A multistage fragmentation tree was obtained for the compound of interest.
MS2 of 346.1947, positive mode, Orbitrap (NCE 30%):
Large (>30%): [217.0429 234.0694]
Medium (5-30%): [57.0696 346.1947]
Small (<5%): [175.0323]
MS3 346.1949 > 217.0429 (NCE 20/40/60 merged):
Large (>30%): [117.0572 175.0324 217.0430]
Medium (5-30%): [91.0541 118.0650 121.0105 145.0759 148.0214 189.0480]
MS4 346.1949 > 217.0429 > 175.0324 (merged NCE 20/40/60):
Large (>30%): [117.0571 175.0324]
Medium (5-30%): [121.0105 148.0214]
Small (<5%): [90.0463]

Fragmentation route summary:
C19H28N3OS+ -(C8H19N)-> C11H9N2OS+ -(C2H2O)-> C9H7N2S+
Adduct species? [M+H]+
Formula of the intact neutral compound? C19H27N3OS
Common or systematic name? 2-[(5-phenyl-1H-imidazol-2-yl)sulfanyl]-N-(2,4,4-trimethylpentan-2-yl)acetamide
Elucidated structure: CC(C)(C)CC(C)(C)NC(=O)CSc1ncc(-c2ccccc2)[nH]1
